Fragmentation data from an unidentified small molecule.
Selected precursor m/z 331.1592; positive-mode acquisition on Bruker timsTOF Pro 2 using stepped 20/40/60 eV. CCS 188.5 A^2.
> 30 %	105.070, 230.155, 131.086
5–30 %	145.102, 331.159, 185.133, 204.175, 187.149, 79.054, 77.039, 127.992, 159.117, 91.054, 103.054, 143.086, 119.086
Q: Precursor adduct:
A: [M+H]+
Q: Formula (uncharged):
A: C17H22N4OS
Q: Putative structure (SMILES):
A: Cc1ccc(CCC2CCN(C(=O)Nc3nncs3)CC2)cc1
Q: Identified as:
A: 4-[2-(4-methylphenyl)ethyl]-N-(1,3,4-thiadiazol-2-yl)piperidine-1-carboxamide
